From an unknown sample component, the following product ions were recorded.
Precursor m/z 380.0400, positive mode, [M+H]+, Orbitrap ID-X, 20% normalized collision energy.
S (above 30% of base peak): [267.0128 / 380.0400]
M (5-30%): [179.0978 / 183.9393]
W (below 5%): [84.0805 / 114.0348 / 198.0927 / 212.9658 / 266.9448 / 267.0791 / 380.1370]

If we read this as [M+H]+, the neutral should be 380.0400 - 1.0073 = 379.0327 Da.
Allowing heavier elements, C16H15BrFN3O2 fits at -1.2 ppm (RDBE 10).
Interpreting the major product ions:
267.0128 C11H12BrN2O+, loss of C5H4FNO
183.9393 C6H3BrNO+, loss of C10H13FN2O
179.0978 C10H12FN2+, loss of C6H4BrNO2
Spectrum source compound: O=C(c1cncc(Br)c1)N1CCC(COc2ccc(F)cn2)C1, C16H15BrFN3O2.
Positional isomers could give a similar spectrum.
